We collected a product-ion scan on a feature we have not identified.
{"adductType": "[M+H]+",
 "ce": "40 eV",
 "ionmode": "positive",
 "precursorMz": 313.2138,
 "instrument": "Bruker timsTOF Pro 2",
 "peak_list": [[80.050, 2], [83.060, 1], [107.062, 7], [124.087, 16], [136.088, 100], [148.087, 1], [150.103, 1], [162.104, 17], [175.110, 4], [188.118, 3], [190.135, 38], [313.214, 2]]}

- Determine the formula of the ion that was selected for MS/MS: C17H25N6+
- MS2 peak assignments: 190.135 C11H16N3+; 162.104 C9H12N3+; 136.088 C7H10N3+
- Formula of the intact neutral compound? C17H24N6
- Ring/double-bond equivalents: 9
- SMILES: CCc1cc(N2CCC(Nc3cc(C)nc(C)n3)CC2)ncn1
